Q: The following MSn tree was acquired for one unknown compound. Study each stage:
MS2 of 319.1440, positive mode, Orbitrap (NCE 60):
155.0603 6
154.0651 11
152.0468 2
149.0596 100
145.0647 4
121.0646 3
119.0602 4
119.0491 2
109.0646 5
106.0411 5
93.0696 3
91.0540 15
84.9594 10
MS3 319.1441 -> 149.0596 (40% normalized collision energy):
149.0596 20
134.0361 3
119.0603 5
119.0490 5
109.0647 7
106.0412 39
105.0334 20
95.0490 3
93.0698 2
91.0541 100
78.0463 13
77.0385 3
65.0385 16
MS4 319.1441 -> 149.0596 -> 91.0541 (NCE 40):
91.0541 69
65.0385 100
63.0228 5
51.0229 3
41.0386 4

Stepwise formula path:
C20H19N2O2+ -(C11H10N2)-> C9H9O2+ -(C2H2O2)-> C7H7+
- Which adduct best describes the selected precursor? [M+H]+
- Give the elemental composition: C20H18N2O2
- Structure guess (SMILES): c1(C(=O)NN=Cc2cccc3ccccc23)ccc(C)cc1OC
